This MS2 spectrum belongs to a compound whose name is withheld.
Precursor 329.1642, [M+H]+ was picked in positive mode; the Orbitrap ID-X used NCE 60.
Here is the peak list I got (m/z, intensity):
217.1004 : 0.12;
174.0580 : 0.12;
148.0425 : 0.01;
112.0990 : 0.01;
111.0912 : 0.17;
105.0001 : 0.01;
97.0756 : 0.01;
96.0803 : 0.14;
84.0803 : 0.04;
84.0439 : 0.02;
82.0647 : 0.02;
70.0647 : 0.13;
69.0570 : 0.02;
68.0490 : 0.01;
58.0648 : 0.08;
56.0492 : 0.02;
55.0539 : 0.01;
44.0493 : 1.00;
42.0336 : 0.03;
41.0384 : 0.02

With [M+H]+ as the ion type, we get M = 329.1642 - 1.0073 = 328.1569.
formula_candidates=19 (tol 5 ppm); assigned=C14H24N4O3S; error=0.0 ppm; rdbe=5
Fragment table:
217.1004 C9H17N2O2S+, loss of C5H8N2O
111.0912 C6H11N2+, loss of C8H14N2O3S
96.0803 C6H10N+, loss of C8H15N3O3S
70.0647 C4H8N+, loss of C10H17N3O3S
44.0493 C2H6N+, loss of C12H19N3O3S
It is N-(1-{[3-(propan-2-yl)-1,2,4-oxadiazol-5-yl]methyl}piperidin-4-yl)cyclopropanesulfonamide, C14H24N4O3S; SMILES string CC(C)c1noc(CN2CCC(NS(=O)(=O)C3CC3)CC2)n1.
